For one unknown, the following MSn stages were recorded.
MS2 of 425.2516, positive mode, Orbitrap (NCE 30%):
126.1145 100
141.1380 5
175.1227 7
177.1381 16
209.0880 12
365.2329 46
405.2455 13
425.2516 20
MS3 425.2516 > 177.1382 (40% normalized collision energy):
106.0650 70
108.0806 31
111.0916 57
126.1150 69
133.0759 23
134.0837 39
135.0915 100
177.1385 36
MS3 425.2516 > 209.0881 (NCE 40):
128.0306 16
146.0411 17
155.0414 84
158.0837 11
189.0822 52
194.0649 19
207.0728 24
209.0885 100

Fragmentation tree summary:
C22H32F3N4O+ -(C11H15F3N2O)-> C11H17N2+
C22H32F3N4O+ -(C11H21FN2O)-> C11H11F2N2+
adduct	[M+H]+
formula	C22H31F3N4O
smiles	C1(OCC#CCN2CCN(C(C)C)CC2)CCN(c2ccc(C(F)(F)F)nc2)CC1
